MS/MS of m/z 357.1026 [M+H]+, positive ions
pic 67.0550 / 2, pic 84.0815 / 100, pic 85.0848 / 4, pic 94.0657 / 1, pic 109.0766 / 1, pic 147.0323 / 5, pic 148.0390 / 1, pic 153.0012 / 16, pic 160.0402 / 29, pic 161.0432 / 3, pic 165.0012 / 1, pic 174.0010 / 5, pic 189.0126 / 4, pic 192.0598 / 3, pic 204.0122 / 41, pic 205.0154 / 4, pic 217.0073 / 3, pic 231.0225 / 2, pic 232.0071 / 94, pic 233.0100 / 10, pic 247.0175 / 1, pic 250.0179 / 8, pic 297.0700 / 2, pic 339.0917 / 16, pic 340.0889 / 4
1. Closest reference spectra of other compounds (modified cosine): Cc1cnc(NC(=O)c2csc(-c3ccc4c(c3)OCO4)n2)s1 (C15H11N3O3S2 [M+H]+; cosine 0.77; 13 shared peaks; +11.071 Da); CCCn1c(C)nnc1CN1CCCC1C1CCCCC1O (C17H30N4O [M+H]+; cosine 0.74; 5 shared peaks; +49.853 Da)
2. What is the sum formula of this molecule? C17H16N4O3S
3. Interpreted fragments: 339.0917 C17H15N4O2S+, 204.0122 C10H6NO2S+, 84.0815 C5H10N+
4. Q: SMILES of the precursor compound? NC1(c2noc(-c3csc(-c4ccc5c(c4)OCO5)n3)n2)CCCC1
5. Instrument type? Bruker timsTOF Pro 2
6. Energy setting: 40 eV
7. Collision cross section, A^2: 192.3
